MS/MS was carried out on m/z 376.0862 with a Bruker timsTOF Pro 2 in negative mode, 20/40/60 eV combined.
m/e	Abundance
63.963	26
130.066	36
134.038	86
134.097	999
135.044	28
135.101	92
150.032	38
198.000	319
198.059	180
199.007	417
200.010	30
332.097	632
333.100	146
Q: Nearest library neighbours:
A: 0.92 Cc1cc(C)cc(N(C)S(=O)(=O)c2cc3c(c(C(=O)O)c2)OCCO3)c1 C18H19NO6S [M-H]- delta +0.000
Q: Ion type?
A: [M-H]-
Q: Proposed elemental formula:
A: C18H19NO6S
Q: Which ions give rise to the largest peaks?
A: 332.097 C17H18NO4S-; 199.007 C8H7O4S-; 198.059 C9H12NO2S-; 134.097 C9H12N-; 134.038 C8H6O2-
Q: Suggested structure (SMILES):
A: c1cc(N(C)S(=O)(=O)c2cc3c(c(C(=O)O)c2)OCCO3)c(C)cc1C
Q: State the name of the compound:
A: 7-[(2,4-dimethylphenyl)(methyl)sulfamoyl]-2,3-dihydro-1,4-benzodioxine-5-carboxylic acid
